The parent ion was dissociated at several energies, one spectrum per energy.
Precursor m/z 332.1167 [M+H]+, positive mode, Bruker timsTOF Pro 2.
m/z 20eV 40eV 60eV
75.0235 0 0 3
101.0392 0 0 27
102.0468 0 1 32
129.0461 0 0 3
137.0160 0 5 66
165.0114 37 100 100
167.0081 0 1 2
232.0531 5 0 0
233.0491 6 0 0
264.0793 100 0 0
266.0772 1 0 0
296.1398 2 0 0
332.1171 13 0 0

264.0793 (C14H15ClNO2+) is most intense at low collision energy but is overtaken by 165.0114 (C9H6ClO+) at high collision energy.
- Assigned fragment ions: 264.0793 C14H15ClNO2+; 165.0114 C9H6ClO+; 137.0160 C8H6Cl+; 102.0468 C8H6+; 101.0392 C8H5+
- What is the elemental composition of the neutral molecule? C17H18ClN3O2
- Annotation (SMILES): COC1CC(c2ncc[nH]2)N(Cc2c(Cl)oc3ccccc23)C1
